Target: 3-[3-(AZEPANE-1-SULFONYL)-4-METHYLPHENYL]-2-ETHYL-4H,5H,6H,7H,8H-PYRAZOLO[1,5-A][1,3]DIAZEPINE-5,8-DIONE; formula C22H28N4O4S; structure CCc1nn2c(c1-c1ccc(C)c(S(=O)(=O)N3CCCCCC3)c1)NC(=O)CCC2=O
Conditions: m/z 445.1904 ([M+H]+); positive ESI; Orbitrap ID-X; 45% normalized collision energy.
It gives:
{44.0494 / 30 [C2H6N+]; 56.0493 / 45 [C3H6N+]; 57.0571 / 113 [C3H7N+]; 70.0649 / 219 [C4H8N+]; 84.0804 / 28 [C5H10N+]; 98.0961 / 999 [C6H12N+]; 99.1040 / 80 [C6H13N+]; 100.1118 / 48 [C6H14N+]; 183.0916 / 24 [C12H11N2+]; 212.1181 / 90 [C13H14N3+]; 228.1132 / 36 [C13H14N3O+]; 236.1181 / 26 [C15H14N3+]; 238.1334 / 32 [C15H16N3+]; 240.1129 / 80 [C14H14N3O+]; 254.1284 / 185 [C15H16N3O+]; 264.1126 / 46 [C16H14N3O+]; 265.1209 / 23; 282.1235 / 364 [C16H16N3O2+]; 363.1846 / 21 [C18H27N4O2S+]; 445.1899 / 21 [C22H29N4O4S+]}
